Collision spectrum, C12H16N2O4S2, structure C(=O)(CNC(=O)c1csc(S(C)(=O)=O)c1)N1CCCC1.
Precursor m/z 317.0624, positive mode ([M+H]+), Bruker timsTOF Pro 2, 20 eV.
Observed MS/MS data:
72.081 <1.00> 112.076 <0.07> 188.968 <0.55> 217.994 <0.35> 245.990 <0.33>
299.052 <0.10> 317.063 <0.13>
